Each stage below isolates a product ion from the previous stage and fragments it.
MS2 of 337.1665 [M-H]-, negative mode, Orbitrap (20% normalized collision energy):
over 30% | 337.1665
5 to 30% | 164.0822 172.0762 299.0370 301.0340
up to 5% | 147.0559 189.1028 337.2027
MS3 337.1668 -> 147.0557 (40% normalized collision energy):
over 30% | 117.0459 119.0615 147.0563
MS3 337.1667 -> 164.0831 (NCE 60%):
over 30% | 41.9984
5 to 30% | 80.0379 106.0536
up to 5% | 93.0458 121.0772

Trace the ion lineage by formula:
C19H21N4O2- -(C11H14N2O)-> C8H7N2O-
C19H21N4O2- -(C11H11NO)-> C8H10N3O-
1. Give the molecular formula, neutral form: C19H22N4O2
2. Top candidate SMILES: c12nccn1CC(C(=O)NC(CO)Cc1c[nH]c3ccccc13)CC2
